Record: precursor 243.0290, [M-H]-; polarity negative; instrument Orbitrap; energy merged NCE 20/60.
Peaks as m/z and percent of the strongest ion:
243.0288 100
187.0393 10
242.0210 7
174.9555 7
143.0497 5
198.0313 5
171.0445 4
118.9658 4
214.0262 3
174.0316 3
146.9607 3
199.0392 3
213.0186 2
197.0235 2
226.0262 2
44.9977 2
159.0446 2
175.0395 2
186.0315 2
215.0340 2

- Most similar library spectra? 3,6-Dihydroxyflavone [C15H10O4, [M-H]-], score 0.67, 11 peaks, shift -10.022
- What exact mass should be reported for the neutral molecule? 244.0372
- What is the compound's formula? C13H8O5
- The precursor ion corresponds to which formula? C13H7O5-
- Predicted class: Phenylpropanoids and polyketides > Coumarins and derivatives
- Where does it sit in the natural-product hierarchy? Shikimates and Phenylpropanoids / Coumarins
- Structure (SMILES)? O=c1oc2cc(O)ccc2c2cc(O)c(O)cc12
- Record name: Urolithin C
- Name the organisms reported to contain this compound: Punica granatum
